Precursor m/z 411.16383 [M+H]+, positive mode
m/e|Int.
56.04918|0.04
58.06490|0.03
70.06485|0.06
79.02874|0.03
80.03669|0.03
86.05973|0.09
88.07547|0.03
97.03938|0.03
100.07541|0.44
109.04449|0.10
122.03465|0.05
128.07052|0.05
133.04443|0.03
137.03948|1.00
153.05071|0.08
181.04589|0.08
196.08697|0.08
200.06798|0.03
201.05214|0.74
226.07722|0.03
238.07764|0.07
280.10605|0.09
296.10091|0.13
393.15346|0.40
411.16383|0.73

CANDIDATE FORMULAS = C19H21F3N4O3 (-0.1 ppm), C15H31N4O3PS2 (-2.4 ppm), C12H27ClN10S2 (+3.8 ppm); 79 CHNOPSFCl formulas within 5 ppm
FORMULA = C19H21F3N4O3
NEUTRAL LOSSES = H2O (water) to 393.15346
DIAGNOSTIC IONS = 100.07541 = methylene-morpholinium
GROUPS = amide, benzene ring, morpholine, pyrazole, trifluoromethyl
SMILES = O=C(Nc1ccn(CC(=O)N2CCOCC2)n1)c1ccccc1CCC(F)(F)F
INSTRUMENT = Orbitrap ID-X
COLLISION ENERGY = merged NCE 20/45/60
